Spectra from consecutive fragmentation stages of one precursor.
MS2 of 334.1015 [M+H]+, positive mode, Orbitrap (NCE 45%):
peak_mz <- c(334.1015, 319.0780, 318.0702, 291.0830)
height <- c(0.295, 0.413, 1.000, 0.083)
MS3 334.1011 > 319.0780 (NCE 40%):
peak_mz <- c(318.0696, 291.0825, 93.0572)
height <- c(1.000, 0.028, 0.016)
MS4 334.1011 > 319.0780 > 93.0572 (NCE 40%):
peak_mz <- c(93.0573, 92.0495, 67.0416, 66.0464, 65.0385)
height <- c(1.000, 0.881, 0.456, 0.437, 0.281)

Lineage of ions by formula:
C19H16N3OS+ -(CH3)-> C18H13N3OS+ -(C12H6N2OS)-> C6H7N+
formula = C19H15N3OS
smiles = c1cc(CSc2nc(-c3ccccc3OC)ccc2C#N)ccn1
